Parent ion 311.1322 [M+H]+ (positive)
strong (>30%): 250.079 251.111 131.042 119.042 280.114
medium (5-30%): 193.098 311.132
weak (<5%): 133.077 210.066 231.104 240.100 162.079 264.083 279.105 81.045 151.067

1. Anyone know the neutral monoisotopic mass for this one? 310.1241
2. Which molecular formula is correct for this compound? C14H16F2N4O2
3. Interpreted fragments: 251.111 C12H13F2N4+, 250.079 C12H10F2N3O+, 131.042 C5H5F2N2+
4. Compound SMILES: CON(C)C(=O)c1ccc(NCc2nccn2C(F)F)cc1
5. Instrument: Bruker timsTOF Pro 2
6. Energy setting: 20 eV
7. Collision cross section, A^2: 172.4
